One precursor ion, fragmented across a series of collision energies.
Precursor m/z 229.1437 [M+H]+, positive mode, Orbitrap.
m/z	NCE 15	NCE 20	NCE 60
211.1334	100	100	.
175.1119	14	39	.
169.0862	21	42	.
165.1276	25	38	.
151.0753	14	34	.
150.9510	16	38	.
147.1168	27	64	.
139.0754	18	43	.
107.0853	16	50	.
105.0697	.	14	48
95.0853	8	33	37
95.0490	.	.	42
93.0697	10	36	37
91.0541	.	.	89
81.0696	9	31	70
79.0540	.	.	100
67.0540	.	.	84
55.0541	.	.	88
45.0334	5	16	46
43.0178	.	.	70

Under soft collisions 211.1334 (C12H19O3+) leads; under hard collisions 79.0540 (C6H7+) leads.
Q: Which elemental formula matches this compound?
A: C12H20O4
Q: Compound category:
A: Fatty Acyls / Fatty alcohols
Q: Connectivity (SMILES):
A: CC1=C(CCCCC(O)C(C)O)COC1=O
